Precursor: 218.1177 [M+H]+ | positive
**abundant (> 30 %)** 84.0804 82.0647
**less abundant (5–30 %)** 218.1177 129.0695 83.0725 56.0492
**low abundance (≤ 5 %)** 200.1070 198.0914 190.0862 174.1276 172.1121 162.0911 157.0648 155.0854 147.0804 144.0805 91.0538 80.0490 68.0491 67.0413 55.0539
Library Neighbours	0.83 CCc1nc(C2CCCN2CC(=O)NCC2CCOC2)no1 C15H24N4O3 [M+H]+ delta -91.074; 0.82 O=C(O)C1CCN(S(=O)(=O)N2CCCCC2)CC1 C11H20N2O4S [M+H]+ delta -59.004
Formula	C13H15NO2
Precursor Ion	C13H16NO2+
Fragments	129.0695 C10H9+, 84.0804 C5H10N+, 83.0725 C5H9N+, 82.0647 C5H8N+, 68.0491 C4H6N+, 56.0492 C3H6N+
Diagnostic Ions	84.0804 = tetrahydropyridinium (piperidine type)
Class	Indolizidines
Np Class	Alkaloids > Lysine alkaloids
Groups	lactone, tertiary amine, piperidine, pyrrolidine
Smiles	O=C1C=C2C=CC3CC2(O1)C1CCCCN31
Main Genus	Flueggea
Instrument	Orbitrap ID-X
Collision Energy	NCE 45%
